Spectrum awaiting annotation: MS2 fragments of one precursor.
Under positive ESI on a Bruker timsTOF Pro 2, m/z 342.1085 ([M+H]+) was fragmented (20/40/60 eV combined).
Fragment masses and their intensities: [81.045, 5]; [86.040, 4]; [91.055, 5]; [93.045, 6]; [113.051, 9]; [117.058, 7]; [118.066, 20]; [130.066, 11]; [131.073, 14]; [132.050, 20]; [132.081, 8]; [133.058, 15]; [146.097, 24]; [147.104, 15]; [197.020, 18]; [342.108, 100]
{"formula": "C15H17F2N3O2S", "smiles": "O=S(=O)(c1cnn(CC(F)F)c1)N1CCCCc2ccccc21", "name": "1-{[1-(2,2-difluoroethyl)-1H-pyrazol-4-yl]sulfonyl}-2,3,4,5-tetrahydro-1H-1-benzazepine"}
